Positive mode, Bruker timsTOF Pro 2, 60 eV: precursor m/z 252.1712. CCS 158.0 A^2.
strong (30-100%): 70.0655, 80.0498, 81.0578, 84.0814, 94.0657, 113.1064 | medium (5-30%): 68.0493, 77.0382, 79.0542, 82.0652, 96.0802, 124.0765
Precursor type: [M+H]+
What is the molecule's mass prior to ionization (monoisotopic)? 251.1634
Formulas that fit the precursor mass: C13H21N3O2 (+2.2 ppm), C12H26ClNO2 (-5.1 ppm), C8H22ClN7 (+5.6 ppm); 5 CHNOPSFCl formulas within 10 ppm
Neutral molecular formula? C13H21N3O2
What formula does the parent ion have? C13H22N3O2+
Output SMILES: CC(C)c1cnc(CN2CCCNC(=O)C2C)o1
